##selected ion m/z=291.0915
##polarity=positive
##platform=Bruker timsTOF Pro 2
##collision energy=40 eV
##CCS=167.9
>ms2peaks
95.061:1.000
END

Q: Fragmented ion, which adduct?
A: [M+H]+
Q: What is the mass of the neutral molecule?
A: 290.0837
Q: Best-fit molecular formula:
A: C13H14N4O2S
Q: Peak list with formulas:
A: 95.061 C5H7N2+
Q: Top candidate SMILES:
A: CN(Cc1nccn1C)S(=O)(=O)c1cccc(C#N)c1
